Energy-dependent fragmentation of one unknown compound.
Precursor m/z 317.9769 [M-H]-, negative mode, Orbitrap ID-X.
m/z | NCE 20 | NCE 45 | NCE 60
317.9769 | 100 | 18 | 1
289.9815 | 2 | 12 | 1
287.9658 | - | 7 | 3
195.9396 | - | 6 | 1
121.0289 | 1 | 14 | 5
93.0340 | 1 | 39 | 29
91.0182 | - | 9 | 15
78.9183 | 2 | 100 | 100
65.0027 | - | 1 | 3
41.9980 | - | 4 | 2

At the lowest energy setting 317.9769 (C14H9BrNO3-) is the base peak; at the highest, 78.9183 (Br-) is.
{"formula": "C14H10BrNO3", "smiles": "c12ccc(C(=O)Nc3cccc(Br)c3)cc1OCO2"}
